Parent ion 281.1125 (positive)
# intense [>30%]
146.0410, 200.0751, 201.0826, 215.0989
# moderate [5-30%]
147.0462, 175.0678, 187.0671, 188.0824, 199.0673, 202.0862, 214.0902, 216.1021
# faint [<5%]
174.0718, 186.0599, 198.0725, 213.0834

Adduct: [M+H]+
Formula: C14H17FN2OS
Smiles: CSCC(C)(O)CNc1ccc2ccc(F)cc2n1
Name: 1-[(7-fluoroquinolin-2-yl)amino]-2-methyl-3-(methylsulfanyl)propan-2-ol
Instrument: Bruker timsTOF Pro 2
Collision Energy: 40 eV
Ccs: 161.7
